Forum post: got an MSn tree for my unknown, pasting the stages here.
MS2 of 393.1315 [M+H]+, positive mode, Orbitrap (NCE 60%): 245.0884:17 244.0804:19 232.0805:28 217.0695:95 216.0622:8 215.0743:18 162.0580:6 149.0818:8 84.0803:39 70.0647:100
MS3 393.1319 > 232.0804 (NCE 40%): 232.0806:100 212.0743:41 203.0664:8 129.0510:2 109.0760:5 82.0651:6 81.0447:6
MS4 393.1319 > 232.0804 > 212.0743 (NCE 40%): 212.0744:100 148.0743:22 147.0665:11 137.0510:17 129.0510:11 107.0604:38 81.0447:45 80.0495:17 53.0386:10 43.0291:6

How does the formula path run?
C14H20F3N6O2S+ -(C6H11NO2S)-> C8H9F3N5+ -(FH)-> C8H8F2N5+
FORMULA: C14H19F3N6O2S
SMILES: Cc1c(NCC2CCCN2S(C)(=O)=O)nn2c(C(F)(F)F)nnc2c1C
